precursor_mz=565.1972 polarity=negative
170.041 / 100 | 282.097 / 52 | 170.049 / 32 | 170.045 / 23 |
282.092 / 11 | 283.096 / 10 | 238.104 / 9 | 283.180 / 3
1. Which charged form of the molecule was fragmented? [2M-H]-
2. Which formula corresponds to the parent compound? C14H15F2NO3
3. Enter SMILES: c1cc(C(=O)NC2CCCC2C(=O)O)ccc1C(F)F
4. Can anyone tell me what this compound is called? rac-(1R,2S)-2-[4-(difluoromethyl)benzamido]cyclopentane-1-carboxylic acid
5. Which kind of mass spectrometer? Bruker timsTOF Pro 2
6. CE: 60 eV
7. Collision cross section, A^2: 223.7
